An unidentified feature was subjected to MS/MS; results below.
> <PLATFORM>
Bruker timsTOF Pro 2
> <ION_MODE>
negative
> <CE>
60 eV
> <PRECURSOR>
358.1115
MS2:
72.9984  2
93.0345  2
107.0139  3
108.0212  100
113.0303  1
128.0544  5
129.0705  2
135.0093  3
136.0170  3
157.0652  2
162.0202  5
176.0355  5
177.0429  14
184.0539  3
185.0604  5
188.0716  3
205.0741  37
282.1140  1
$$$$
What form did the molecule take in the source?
[M-H]-
What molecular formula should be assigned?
C19H21NO4S
Any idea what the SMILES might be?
CC1(C)CN(C(=O)c2cc(Oc3ccccc3)ccc2O)CCS1=O
Proposed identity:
4-(2-hydroxy-5-phenoxybenzoyl)-2,2-dimethyl-1lambda4-thiomorpholin-1-one
